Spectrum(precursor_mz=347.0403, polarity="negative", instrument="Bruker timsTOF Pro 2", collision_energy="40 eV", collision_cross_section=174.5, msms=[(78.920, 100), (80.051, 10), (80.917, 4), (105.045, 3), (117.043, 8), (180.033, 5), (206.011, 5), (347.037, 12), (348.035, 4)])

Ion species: [M-H]-. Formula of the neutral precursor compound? C16H17BrN2O2. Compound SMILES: Cc1[nH]ccc1C(=O)N1CCOC(c2ccccc2Br)C1.
